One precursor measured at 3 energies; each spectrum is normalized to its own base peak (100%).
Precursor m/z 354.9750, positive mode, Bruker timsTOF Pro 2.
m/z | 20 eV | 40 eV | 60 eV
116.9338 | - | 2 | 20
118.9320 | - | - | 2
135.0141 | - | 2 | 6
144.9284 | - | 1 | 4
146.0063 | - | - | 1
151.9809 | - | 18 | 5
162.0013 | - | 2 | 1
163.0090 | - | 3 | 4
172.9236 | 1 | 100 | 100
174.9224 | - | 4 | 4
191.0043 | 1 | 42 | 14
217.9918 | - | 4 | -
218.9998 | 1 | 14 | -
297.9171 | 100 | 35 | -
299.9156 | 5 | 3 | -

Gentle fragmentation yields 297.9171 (C10H5BrNO3S+) as the main ion, while stronger fragmentation makes 172.9236 (C5H2BrO2+) the main ion.
{"adduct": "[M+H]+", "fragments": "297.9171 C10H5BrNO3S+; 172.9236 C5H2BrO2+; 151.9809 C6H2NO2S+; 116.9338 C3H2Br+", "formula": "C13H11BrN2O3S", "smiles": "c1(C(=O)Nc2sccc2C(=O)NC2CC2)ccc(Br)o1"}
